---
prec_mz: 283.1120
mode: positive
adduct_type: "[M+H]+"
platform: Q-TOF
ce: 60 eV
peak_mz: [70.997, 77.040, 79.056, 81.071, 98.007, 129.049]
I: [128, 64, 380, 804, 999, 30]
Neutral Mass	282.1038
Candidate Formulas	C8H13F3N6O2 (-1.7 ppm), C13H18N2O3S (+3.2 ppm), C12H20ClFO4 (+4.6 ppm), C9H18N2O8 (-5.6 ppm), C10H16F2N2O5 (+7.1 ppm); 31 CHNOPSFCl formulas within 10 ppm
Formula	C13H18N2O3S
Fragments	129.049 C5H9N2S+; 98.007 C4H4NS+; 81.071 C6H9+; 79.056 C6H7+; 77.040 C6H5+
Smiles	CN(Cc1cscn1)C(=O)C1CCCC(C(=O)O)C1
Name	3-{methyl[(1,3-thiazol-4-yl)methyl]carbamoyl}cyclohexane-1-carboxylic acid
